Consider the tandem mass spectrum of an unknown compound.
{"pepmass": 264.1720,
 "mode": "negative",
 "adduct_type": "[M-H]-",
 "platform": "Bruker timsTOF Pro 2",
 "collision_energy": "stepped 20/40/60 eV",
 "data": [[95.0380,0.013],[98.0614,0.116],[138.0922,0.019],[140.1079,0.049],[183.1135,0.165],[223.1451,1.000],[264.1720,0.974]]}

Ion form [M-H]-; neutral M computed as 264.1720 + 1.0073 = 265.1793.
Exam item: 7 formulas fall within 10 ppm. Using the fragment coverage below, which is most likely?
C14H23N3O2 +0.9 ppm, 100%
C7H23N9S -1.6 ppm, 86%
C11H24FN3O3 -3.4 ppm, 85%
C9H24ClN7 +4.2 ppm, 86%
C12H28NO3P -5.3 ppm, 12%
The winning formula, C14H23N3O2, shows a +0.9 ppm deviation and RDBE 5.
Reading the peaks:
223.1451 C12H19N2O2-, loss of C2H3N
183.1135 C9H15N2O2-, loss of C5H7N
140.1079 C8H14NO-, loss of C6H8N2O
98.0614 C5H8NO-, loss of C9H14N2O
Interpreted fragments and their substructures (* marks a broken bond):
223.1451 *C(CC)NC(=O)C1(C(=O)N(C)C(C)C)CC1
183.1135 *NC(=O)C1(C(=O)N(C)C(C)C)CC1
140.1079 *C1(C(=O)N(C)C(C)C)CC1
98.0614 *C(=O)N(C)C(C)C
Hence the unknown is CCC(CC#N)NC(=O)C1(C(=O)N(C)C(C)C)CC1, corresponding to C14H23N3O2.
